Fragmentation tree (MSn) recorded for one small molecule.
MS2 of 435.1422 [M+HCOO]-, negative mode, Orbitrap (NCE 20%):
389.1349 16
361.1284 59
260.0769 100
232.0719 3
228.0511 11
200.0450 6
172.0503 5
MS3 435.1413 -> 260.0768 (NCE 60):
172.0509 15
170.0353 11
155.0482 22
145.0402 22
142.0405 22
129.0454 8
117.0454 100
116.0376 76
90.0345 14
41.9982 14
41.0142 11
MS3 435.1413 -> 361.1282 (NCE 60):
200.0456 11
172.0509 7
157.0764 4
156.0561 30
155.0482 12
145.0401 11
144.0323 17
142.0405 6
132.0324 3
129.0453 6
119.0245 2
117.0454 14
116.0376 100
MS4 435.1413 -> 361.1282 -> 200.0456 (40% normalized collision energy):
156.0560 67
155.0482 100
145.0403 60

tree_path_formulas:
C21H19N6O5- -(C10H9NO2)-> C11H10N5O3-
Q: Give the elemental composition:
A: C20H18N6O3
Q: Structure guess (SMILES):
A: COC(=O)C(Cc1c[nH]c2ccccc12)NC(=O)c1ccc(-n2cnnn2)cc1
